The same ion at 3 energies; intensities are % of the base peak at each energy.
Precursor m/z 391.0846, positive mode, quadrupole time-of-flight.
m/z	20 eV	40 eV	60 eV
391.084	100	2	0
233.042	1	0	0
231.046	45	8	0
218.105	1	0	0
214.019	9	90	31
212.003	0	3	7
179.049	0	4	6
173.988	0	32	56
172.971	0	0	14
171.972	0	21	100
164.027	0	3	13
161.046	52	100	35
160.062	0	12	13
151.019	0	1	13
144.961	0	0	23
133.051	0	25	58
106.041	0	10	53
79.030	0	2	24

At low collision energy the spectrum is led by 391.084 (C17H17Cl2N6O+); at high energy, 171.972 (C7H4Cl2N+) takes over.
Q: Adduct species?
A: [M+H]+
Q: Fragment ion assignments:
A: 231.046 C10H13Cl2N2+; 214.019 C10H10Cl2N+; 173.988 C7H6Cl2N+; 171.972 C7H4Cl2N+; 164.027 C9H7ClN+; 161.046 C7H5N4O+; 160.062 C7H6N5+; 144.961 C6H3Cl2+
Q: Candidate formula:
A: C17H16Cl2N6O
Q: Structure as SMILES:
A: O=C(Cc1nc2ncccn2n1)NC1CCN(c2ccc(Cl)cc2Cl)C1
